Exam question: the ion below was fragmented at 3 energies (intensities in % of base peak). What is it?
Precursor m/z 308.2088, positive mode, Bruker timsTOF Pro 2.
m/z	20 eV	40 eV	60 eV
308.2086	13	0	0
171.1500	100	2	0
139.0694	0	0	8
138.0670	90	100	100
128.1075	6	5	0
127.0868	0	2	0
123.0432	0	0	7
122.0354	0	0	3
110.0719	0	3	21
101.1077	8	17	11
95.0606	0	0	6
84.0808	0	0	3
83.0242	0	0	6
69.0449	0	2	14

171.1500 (C9H19N2O+) rules the low-energy spectrum, and 138.0670 (C6H8N3O+) rules the high-energy one.
1. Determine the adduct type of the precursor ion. [M+H]+
2. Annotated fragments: 171.1500 C9H19N2O+, 138.0670 C6H8N3O+, 110.0719 C5H8N3+, 101.1077 C5H13N2+, 69.0449 C3H5N2+
3. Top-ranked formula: C15H25N5O2
4. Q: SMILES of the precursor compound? CCCC(=O)N1CCCN(C(=O)Nc2cc(C)nn2C)CC1
